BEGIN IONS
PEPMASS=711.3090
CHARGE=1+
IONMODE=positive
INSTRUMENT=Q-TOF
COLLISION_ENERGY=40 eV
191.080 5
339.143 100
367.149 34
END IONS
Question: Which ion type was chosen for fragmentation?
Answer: [2M+Na]+
Question: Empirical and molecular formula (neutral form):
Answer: C16H20N6O3
Question: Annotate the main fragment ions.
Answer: 191.080 C8H12N2NaO2+
Question: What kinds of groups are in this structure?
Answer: amide, benzene ring, morpholine
Question: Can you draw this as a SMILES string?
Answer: CC(NC(=O)Cn1nnc(-c2ccccc2)n1)C(=O)N1CCOCC1
